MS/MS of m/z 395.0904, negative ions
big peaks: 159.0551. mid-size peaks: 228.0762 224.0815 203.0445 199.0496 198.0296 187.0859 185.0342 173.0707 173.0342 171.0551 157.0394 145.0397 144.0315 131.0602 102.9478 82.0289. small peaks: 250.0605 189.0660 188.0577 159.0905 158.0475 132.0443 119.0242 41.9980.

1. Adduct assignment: [M-H]-
2. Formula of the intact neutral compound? C20H17ClN4O3
3. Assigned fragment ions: 199.0496 C11H7N2O2-, 185.0342 C10H5N2O2-, 159.0551 C9H7N2O-, 145.0397 C8H5N2O-, 82.0289 C4H4NO-
4. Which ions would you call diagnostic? 41.9980 = cyanate
5. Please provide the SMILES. O=C(Cn1c(=O)cnc2cc(C(=O)NC3CC3)ccc21)Nc1ccc(Cl)cc1
6. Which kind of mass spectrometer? Orbitrap ID-X
7. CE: NCE 60%
